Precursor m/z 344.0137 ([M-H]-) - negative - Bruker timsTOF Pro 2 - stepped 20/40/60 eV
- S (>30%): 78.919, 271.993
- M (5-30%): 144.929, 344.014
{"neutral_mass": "345.0212", "formula": "C13H16BrNO5", "fragments": "271.993 C10H11BrNO3-; 144.929 C4H2BrO-; 78.919 Br-", "rdbe": "6", "smiles": "O=C(O)CCN(CC1CCCO1)C(=O)c1ccc(Br)o1"}
